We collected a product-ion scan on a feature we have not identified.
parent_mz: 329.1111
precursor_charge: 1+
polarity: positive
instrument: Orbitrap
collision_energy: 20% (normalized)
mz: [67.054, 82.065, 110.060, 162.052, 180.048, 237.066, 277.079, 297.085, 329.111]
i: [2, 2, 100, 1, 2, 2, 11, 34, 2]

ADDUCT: [M+H]+
NEUTRAL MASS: 328.1035
PRECURSOR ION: C15H16F3N2O3+
FORMULA: C15H15F3N2O3
RDBE: 8
GROUPS: methoxy; urea; benzene ring; furan; trifluoromethyl
SMILES: COC(CNC(=O)Nc1ccccc1C(F)(F)F)c1ccco1
